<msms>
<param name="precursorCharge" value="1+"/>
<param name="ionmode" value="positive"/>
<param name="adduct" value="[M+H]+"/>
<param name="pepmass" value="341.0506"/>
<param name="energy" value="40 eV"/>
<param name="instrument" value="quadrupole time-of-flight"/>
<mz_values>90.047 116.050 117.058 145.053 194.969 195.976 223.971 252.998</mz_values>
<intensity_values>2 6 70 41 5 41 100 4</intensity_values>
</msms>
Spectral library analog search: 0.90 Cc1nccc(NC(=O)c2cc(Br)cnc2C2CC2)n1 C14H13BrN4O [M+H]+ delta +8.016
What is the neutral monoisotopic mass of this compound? 340.0423
Write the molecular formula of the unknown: C14H17BrN2O3
Determine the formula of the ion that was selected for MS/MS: C14H18BrN2O3+
Connectivity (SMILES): O=C(NCC1COCCO1)c1cc(Br)cnc1C1CC1
